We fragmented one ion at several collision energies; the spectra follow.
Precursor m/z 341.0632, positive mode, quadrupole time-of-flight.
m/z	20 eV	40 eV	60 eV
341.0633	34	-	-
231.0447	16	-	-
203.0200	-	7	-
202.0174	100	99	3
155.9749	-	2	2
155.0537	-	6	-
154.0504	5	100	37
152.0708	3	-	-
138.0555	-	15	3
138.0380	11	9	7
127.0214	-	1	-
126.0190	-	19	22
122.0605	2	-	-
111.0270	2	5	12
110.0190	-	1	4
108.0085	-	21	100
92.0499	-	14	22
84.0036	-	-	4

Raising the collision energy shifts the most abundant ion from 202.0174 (C7H8NO4S+) to 108.0085 (C5H2NO2+).
adduct	[M+H]+
formula	C14H16N2O4S2
smiles	CCn1cc(S(=O)(=O)N2CCc3sccc3C2)cc1C(=O)O
